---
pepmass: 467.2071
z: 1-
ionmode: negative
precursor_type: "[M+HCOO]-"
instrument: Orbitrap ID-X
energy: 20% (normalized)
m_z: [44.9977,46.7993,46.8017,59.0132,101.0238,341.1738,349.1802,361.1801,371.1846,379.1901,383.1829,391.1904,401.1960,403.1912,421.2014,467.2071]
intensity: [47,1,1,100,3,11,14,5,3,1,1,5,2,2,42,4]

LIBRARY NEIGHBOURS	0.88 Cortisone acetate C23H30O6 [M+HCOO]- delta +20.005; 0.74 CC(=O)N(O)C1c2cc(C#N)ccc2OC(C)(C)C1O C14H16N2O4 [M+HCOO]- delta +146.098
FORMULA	C23H31FO6
FRAGMENTS	421.2014 C23H30FO6-, 349.1802 C23H25O3-, 341.1738 C21H25O4-, 59.0132 C2H3O2-, 44.9977 CHO2-
DIAGNOSTIC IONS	59.0132 = acetate or sugar cross-ring ion
CLASS	Lipids and lipid-like molecules > Steroids and steroid derivatives > Pregnane steroids
SMILES	CC(=O)OCC(=O)C1(O)CCC2C3CCC4=CC(=O)CCC4(C)C3(F)C(O)CC21C
NAME	Fludrocortisone acetate
